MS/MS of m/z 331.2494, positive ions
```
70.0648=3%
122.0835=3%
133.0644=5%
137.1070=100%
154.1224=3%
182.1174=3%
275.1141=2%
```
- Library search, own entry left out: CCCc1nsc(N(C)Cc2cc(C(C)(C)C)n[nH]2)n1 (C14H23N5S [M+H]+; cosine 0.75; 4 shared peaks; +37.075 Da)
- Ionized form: [M+H]+
- Empirical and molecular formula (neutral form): C19H30N4O
- Deduced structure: Cn1ccnc1C1N(C(=O)NCC(C)(C)C2=CCCC2)CC1(C)C
- Instrument: Orbitrap ID-X
- Which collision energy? NCE 20/30/60 merged
